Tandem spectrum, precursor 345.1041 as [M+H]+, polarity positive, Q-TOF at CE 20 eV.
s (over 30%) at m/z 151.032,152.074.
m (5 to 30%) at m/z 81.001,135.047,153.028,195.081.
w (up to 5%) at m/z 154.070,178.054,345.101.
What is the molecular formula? C15H21ClN2O3S
Suggested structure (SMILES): CC(CCS(C)(=O)=O)NC(=O)NC1CCc2cc(Cl)ccc21
